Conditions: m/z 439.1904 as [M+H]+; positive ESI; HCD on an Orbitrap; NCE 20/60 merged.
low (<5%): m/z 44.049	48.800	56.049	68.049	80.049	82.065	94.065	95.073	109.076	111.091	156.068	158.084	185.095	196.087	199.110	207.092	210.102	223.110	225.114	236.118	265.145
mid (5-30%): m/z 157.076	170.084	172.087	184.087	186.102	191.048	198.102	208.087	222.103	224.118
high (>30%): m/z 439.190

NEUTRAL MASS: 438.1838
PRECURSOR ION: C22H27N6O2S+
FRAGMENTS: 224.118 C14H14N3+; 222.103 C14H12N3+; 208.087 C13H10N3+; 184.087 C11H10N3+; 157.076 C10H9N2+
FORMULA: C22H26N6O2S
RDBE: 13
GROUPS: aniline nitrogen; sulfonamide; benzene ring; pyrrolidine; imidazole
SMILES: CCn1cc(S(=O)(=O)N2CC3CN(c4ccc(-c5ccccc5)nn4)CC3C2)nc1C
